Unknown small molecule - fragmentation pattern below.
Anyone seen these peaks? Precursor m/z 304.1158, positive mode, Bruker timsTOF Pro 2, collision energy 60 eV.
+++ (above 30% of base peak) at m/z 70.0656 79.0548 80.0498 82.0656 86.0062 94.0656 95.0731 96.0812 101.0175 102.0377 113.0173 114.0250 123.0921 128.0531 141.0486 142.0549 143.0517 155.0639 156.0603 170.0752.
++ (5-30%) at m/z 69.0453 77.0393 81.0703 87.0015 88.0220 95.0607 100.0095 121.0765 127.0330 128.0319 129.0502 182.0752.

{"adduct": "[M+H]+", "formula": "C12H21N3O2S2", "smiles": "CCCc1nsc(N2CCCC(S(C)(=O)=O)CC2)n1"}
